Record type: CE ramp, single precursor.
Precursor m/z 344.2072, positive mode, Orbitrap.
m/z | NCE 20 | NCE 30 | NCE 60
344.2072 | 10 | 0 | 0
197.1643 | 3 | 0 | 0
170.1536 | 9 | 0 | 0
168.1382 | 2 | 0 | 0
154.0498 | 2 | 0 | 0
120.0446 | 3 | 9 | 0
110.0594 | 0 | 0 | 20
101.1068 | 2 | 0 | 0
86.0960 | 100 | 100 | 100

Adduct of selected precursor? [M+H]+. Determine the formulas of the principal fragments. 110.0594 C6H8NO+, 86.0960 C5H12N+. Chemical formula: C18H25N5O2. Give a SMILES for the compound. CCN(CC)CC12COCC1CN(C(=O)c1nnn3ccccc13)C2.
